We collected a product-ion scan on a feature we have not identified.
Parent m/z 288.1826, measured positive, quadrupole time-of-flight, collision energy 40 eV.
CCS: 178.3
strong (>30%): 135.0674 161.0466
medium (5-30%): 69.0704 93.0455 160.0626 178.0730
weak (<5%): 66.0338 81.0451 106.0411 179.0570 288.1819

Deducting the [M+H]+ adduct from the precursor gives 288.1826 - 1.0073 = 287.1753 Da.
Candidate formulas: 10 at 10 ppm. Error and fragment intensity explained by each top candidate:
C15H21N5O +2.5 ppm, 99%
C13H26N3O2P -3.3 ppm, 99%
C14H26ClN3O -3.9 ppm, 90%
C15H29NS2 +4.1 ppm, 56%
C14H25NO5 +7.1 ppm, 90%
Tied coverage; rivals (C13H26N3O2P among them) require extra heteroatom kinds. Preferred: C15H21N5O, +2.5 ppm, RDBE 8.
Product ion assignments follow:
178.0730 C7H8N5O+, loss of C8H14
161.0466 C7H5N4O+, loss of C8H17N
160.0626 C7H6N5+, loss of C8H16O
135.0674 C6H7N4+, loss of C9H15NO
69.0704 C5H9+, loss of C10H13N5O
Q: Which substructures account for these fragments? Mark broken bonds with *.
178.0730 *NC(=O)c1nc2nccc(C)n2n1
161.0466 *C(=O)c1nc2nccc(C)n2n1
135.0674 *c1nc2nccc(C)n2n1
69.0704 *C1CCCC1
The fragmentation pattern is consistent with Cc1ccnc2nc(C(=O)NCCCC3CCCC3)nn12, formula C15H21N5O.
